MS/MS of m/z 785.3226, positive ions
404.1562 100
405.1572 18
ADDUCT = [2M+Na]+
NEUTRAL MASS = 381.1664
FORMULA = C19H22F3N3O2
INSTRUMENT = Bruker timsTOF Pro 2
COLLISION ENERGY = 20 eV
CCS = 277.6
